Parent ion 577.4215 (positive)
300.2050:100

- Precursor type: [2M+Na]+
- So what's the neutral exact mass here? 277.2154
- Assigned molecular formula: C16H27N3O
- Major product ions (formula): 300.2050 C16H27N3NaO+
- What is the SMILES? c1cn(C(C)C)nc1C(=O)N1CC(C(C)C)C1C(C)C
- MS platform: Bruker timsTOF Pro 2
- CE: 40 eV
- CCS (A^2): 254.5
